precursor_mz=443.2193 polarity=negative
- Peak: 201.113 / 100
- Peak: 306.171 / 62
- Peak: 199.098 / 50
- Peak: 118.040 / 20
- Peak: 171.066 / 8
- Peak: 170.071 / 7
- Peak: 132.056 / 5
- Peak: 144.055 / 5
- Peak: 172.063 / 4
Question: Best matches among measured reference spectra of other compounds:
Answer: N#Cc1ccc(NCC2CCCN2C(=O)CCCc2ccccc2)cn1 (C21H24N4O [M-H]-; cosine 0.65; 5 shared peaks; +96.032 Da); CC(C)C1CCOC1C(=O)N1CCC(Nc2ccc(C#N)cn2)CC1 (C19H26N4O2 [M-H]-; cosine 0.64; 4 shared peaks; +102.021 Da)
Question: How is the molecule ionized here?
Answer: [M-H]-
Question: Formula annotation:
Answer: C25H28N6O2
Question: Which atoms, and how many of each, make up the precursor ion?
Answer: C25H27N6O2-
Question: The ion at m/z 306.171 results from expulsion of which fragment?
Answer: C7H7NO2
Question: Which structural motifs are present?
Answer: amide, benzene ring, pyridine, piperidine
Question: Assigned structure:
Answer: Cc1noc(C)c1CC(=O)N1CCCC2(C1)Nc1cccnc1N=C2NCc1ccccc1
Question: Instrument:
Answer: Orbitrap ID-X
Question: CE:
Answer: 60% (normalized)
